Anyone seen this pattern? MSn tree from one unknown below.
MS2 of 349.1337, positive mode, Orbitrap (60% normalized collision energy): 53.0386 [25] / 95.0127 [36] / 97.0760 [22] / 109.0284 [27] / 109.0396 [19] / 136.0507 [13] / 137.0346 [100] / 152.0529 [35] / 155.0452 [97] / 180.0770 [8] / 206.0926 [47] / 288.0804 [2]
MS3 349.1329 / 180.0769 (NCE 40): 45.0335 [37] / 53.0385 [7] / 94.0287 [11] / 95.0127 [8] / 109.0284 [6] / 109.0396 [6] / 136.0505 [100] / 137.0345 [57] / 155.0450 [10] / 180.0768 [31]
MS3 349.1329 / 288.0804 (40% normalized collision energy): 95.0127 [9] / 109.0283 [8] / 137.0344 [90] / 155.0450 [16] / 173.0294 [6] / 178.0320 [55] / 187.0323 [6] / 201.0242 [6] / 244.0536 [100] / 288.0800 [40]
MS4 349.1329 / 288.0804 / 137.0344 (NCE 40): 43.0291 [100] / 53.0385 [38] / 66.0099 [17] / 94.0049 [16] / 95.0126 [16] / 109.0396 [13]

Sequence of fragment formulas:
C16H21N4O3S+, minus C8H11NOS gives C8H10N3O2+
C16H21N4O3S+, minus C2H7NO gives C14H14N3O2S+, minus C8H9NS gives C6H5N2O2+
Adduct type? [M+H]+
Top-ranked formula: C16H20N4O3S
What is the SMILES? c1ccc(C(O)CN2CCN(C(=O)c3ccc(=O)n(C)n3)CC2)s1
